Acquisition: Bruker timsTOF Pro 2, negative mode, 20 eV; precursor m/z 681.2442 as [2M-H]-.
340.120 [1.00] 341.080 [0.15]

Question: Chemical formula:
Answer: C19H19NO5
Question: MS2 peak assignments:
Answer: 340.120 C19H18NO5-
